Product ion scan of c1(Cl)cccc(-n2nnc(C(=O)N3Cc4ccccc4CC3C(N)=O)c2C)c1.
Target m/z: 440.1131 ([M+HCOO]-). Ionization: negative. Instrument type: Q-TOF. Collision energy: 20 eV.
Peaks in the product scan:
m/z = 164.027, 192.035, 201.065, 239.081, 351.103, 376.094, 380.086, 394.104
Rel. Int. = 11.8, 56.7, 43.6, 26.8, 67.2, 13.8, 21.1, 100.0
label = -, C9H7ClN3-, -, -, C19H16ClN4O-, C20H15ClN5O-, -, C20H17ClN5O2-
CCS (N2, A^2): 203.1
